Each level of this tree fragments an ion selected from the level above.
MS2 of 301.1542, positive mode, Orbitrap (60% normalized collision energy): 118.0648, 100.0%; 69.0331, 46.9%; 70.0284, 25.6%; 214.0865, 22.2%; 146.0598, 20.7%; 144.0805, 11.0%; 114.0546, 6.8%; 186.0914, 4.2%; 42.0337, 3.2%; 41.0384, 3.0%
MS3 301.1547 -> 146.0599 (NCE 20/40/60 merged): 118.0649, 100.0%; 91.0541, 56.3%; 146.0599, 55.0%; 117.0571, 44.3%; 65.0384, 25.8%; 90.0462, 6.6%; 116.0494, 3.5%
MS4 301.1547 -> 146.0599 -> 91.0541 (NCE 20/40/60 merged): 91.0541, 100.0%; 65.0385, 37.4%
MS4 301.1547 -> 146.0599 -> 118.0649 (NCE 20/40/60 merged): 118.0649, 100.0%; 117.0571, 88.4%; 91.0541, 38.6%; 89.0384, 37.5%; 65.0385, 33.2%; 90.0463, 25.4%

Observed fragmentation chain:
C17H21N2O3+ -(C8H13NO2)-> C9H8NO+ -(C2HNO)-> C7H7+
C17H21N2O3+ -(C8H13NO2)-> C9H8NO+ -(CO)-> C8H8N+
Precursor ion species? [M+H]+. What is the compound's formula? C17H20N2O3. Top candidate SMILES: O=C(c1cccc2c1CCN2C(=O)C1CC1)N1CCOCC1.
